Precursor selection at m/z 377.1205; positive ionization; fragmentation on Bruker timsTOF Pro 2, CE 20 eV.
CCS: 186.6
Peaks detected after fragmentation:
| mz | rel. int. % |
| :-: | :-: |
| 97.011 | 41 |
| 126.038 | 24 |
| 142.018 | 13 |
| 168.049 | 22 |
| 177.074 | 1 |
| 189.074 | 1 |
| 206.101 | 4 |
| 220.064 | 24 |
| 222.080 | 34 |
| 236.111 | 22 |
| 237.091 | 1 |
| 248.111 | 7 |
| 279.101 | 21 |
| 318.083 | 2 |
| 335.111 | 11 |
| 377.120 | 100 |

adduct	[M+H]+
formula	C18H21ClN4OS
smiles	CC(=O)N(Cc1ccsc1)C1CC12CCN(c1ncc(Cl)cn1)CC2
